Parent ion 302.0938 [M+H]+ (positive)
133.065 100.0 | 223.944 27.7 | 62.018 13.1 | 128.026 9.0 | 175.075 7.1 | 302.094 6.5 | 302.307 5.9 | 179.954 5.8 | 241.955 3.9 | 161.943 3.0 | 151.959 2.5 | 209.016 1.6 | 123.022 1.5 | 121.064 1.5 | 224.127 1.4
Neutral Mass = 301.0870
Formula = C17H16ClNO2
Fragments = 175.075 C11H11O2+, 133.065 C9H9O+, 128.026 C6H7ClN+
Smiles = O=C(CCc1ccc2c(c1)CCO2)Nc1ccccc1Cl
Name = N-(2-chlorophenyl)-3-(2,3-dihydro-1-benzofuran-5-yl)propanamide
Instrument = Orbitrap ID-X
Collision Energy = NCE 20%
